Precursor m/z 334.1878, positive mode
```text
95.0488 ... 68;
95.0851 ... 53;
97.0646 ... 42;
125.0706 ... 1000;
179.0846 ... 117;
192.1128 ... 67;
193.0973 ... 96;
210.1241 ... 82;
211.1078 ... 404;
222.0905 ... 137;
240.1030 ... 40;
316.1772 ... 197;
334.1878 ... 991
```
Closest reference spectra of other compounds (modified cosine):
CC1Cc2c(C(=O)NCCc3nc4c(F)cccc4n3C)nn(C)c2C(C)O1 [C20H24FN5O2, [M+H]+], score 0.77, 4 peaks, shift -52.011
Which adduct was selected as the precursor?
[M+H]+
Molecular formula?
C16H23N5O3
Fragment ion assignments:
316.1772 C16H22N5O2+; 210.1241 C10H16N3O2+; 193.0973 C10H13N2O2+; 192.1128 C10H14N3O+; 125.0706 C6H9N2O+; 95.0488 C6H7O+
Identify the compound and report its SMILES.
Cn1nc(C(=O)NCCC2C(=O)NN=C2C)c2c1C(C)OC(C)C2
MS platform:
Orbitrap ID-X
Collision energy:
NCE 20%
